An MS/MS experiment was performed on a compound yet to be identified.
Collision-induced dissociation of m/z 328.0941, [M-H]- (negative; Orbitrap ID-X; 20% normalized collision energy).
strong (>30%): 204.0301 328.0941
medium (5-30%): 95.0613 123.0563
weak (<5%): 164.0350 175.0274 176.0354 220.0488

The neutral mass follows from [M-H]- as 328.0941 + 1.0073 = 329.1014 Da.
Candidates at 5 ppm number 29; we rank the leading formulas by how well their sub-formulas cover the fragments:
C16H15N3O5 +0.6 ppm, 100%
C13H16FN3O6 -2.8 ppm, 100%
C11H16ClN7O3 +3.2 ppm, 100%
C10H16N7O4P +3.8 ppm, 100%
Fragment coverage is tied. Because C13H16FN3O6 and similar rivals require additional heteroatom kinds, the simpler C16H15N3O5 is chosen (+0.6 ppm; RDBE 11).
Peak-by-peak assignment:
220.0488 C10H8N2O4-, loss of C6H6NO
204.0301 C10H6NO4-, loss of C6H8N2O
175.0274 C9H5NO3-, loss of C7H9N2O2
164.0350 C8H6NO3-, loss of C8H8N2O2
123.0563 C6H7N2O-, loss of C10H7NO4
95.0613 C5H7N2-, loss of C11H7NO5
Annotated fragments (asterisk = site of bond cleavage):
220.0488 *NC(=O)CNC(=O)c1ccc2c(c1)OCO2
204.0301 *C(=O)CNC(=O)c1ccc2c(c1)OCO2
164.0350 *NC(=O)c1ccc2c(c1)OCO2
123.0563 *NN=C(C)c1ccco1
On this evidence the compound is N-(2-{2-[1-(2-furyl)ethylidene]hydrazino}-2-oxoethyl)-1,3-benzodioxole-5-carboxamide (C16H15N3O5), SMILES CC(=NNC(=O)CNC(=O)c1ccc2c(c1)OCO2)c1ccco1.
